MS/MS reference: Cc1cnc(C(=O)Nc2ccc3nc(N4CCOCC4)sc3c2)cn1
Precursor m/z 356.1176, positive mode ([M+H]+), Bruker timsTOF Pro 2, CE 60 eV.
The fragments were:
{"masses": [93.0447, 95.0608, 150.0012, 158.0480, 165.0123, 176.0041, 177.0122, 191.0280, 204.0236, 216.0228, 218.0390, 262.0646], "heights": [9, 15, 27, 13, 6, 10, 32, 50, 12, 18, 100, 29]}
